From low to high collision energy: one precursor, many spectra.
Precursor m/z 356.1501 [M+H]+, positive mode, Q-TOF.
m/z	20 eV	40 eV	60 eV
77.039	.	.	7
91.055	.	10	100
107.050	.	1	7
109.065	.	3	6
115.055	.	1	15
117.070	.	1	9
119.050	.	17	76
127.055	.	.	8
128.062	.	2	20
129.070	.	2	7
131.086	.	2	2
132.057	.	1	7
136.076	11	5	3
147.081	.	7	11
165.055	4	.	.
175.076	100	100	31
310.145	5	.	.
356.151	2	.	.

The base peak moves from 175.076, C11H11O2+, at the lowest energy to 91.055, C7H7+, at the highest.
- What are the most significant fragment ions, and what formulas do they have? 175.076 C11H11O2+, 147.081 C10H11O+, 136.076 C8H10NO+, 128.062 C10H8+, 119.050 C8H7O+, 115.055 C9H7+, 91.055 C7H7+
- Best-fit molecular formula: C20H21NO5
- SMILES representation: COc1cccc(C(NC(=O)c2cccc(C3CCOC3)c2)C(=O)O)c1
